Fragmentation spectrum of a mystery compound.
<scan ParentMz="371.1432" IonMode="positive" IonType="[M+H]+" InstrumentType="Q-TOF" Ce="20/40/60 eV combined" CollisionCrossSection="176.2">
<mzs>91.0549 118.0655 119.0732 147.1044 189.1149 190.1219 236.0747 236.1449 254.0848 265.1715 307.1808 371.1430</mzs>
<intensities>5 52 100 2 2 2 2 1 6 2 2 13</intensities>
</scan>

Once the [M+H]+ adduct is accounted for, M = 371.1432 - 1.0073 = 370.1359 Da.
Formula: C20H22N2O3S, +2.2 ppm, RDBE 11 (one of 105 candidates at 10 ppm).
Sub-formulas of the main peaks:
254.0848 C12H16NO3S+, loss of C8H7N
119.0732 C8H9N+, loss of C12H14NO3S
118.0655 C8H8N+, loss of C12H15NO3S
91.0549 C7H7+, loss of C13H16N2O3S; benzyl/tropylium
Final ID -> C1CN(C(C)=O)CCc2ccc(S(=O)(=O)N3CCc4ccccc43)cc21 | C20H22N2O3S
